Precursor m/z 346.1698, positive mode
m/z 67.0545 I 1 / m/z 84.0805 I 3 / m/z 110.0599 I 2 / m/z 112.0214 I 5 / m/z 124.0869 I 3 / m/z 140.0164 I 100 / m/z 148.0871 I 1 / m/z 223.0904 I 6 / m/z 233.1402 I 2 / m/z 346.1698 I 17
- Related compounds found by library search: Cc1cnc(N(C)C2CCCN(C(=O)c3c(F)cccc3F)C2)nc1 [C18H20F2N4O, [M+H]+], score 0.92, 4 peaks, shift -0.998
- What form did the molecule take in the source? [M+H]+
- Exact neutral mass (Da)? 345.1623
- Give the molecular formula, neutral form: C17H23N5OS
- What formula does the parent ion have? C17H24N5OS+
- Annotated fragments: 223.0904 C11H15N2OS+; 140.0164 C6H6NOS+; 112.0214 C5H6NS+; 84.0805 C5H10N+
- Which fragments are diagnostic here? 84.0805 = tetrahydropyridinium (piperidine type)
- 2D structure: Cc1cnc(N(C)C2CCCN(C(=O)c3sc(C)nc3C)C2)nc1
- Instrument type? Orbitrap ID-X
- CE: NCE 45
